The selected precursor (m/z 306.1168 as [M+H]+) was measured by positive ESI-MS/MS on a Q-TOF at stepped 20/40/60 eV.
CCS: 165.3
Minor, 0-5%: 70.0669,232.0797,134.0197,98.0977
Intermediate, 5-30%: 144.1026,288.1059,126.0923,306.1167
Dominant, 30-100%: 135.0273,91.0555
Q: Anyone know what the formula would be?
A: C16H19NO3S
Q: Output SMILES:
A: CC(CN(C(=O)C1CSc2ccccc21)C1CC1)C(=O)O
